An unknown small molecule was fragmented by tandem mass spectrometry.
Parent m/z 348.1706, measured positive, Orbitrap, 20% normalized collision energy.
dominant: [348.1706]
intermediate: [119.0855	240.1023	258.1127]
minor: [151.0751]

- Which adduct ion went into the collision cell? [M+H]+
- From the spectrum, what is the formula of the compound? C21H21N3O2
- Notes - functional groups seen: amide, benzene ring, pyridine
- Assigned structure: Cc1ccc(C)c(Cn2cccc(C(=O)Nc3cccc(C)n3)c2=O)c1
